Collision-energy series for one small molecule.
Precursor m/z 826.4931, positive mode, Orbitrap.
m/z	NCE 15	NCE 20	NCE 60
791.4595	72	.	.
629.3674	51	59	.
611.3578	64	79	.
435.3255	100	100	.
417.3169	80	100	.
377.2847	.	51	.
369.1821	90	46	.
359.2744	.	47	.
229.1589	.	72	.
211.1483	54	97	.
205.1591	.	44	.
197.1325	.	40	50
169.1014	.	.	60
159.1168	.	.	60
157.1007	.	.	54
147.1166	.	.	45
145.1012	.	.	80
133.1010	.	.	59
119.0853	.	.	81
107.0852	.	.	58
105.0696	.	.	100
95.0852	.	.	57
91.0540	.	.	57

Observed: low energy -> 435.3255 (C30H43O2+) base peak; high energy -> 105.0696 (C8H9+) base peak.
Q: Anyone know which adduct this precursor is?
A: [M+NH4]+
Q: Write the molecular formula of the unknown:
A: C43H68O14
Q: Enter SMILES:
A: CCC(C)C(=O)OC1C(O)C2(COC(C)=O)C(O)CC3(C)C(=CCC4C5(C)CCC(OC6OC(C(=O)O)C(O)C(O)C6O)C(C)(CO)C5CCC43C)C2CC1(C)C
Q: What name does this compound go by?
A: Gymnemic acid II
